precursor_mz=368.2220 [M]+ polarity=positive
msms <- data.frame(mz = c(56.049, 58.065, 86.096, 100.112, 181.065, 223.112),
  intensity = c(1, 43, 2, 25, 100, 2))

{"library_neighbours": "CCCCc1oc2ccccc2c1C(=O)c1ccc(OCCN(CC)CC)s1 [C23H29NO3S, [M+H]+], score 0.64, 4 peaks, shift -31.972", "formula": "C23H30NO3+", "fragments": "181.065 C13H9O+, 100.112 C6H14N+", "class": "Organoheterocyclic compounds > Benzopyrans > 1-benzopyrans", "groups": "ester, quaternary ammonium, benzene ring", "smiles": "CC(C)[N+](C)(CCOC(=O)C1c2ccccc2Oc2ccccc21)C(C)C", "name": "propantheline", "instrument": "Orbitrap ID-X", "collision_energy": "60% (normalized)"}
